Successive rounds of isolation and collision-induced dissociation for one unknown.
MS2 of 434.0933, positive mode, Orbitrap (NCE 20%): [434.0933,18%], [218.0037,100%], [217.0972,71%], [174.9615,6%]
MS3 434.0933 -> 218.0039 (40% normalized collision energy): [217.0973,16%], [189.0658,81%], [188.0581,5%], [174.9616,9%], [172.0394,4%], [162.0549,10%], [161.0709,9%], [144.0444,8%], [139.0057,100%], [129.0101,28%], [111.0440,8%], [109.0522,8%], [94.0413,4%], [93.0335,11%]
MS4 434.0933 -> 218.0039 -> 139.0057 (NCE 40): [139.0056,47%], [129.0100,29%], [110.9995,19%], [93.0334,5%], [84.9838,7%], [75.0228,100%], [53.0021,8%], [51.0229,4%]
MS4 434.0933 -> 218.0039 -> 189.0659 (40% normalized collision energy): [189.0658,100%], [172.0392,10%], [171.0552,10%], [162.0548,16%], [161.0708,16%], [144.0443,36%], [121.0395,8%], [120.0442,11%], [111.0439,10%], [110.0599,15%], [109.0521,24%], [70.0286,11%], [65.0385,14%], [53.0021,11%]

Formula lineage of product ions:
C20H21ClN3O4S+ -(C12H12N2O2)-> C8H9ClNO2S+
1. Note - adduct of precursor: [M+H]+
2. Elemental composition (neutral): C20H20ClN3O4S
3. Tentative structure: c1(OCCNS(=O)(=O)c2ccccc2Cl)ccc(-c2ccc(OCC)cc2)nn1
